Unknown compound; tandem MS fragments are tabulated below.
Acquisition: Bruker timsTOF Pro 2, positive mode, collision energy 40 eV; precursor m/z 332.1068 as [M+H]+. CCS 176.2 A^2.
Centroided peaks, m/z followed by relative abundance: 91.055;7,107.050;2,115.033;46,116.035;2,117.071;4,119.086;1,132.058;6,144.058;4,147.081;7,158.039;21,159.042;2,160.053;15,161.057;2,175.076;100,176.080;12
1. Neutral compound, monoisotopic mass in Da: 331.0991
2. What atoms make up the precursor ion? C16H18N3O3S+
3. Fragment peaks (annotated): 175.076 C11H11O2+, 158.039 C5H8N3OS+, 115.033 C4H7N2S+
4. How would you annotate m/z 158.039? C5H8N3OS+
5. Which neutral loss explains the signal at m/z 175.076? C5H7N3OS
6. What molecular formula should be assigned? C16H17N3O3S
7. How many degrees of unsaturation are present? 10
8. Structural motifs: amide; methoxy; benzene ring; furan
9. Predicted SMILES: CCc1nnsc1C(=O)NC(C)c1cc2cccc(OC)c2o1
10. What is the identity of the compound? 4-ethyl-N-[1-(7-methoxy-1-benzofuran-2-yl)ethyl]-1,2,3-thiadiazole-5-carboxamide
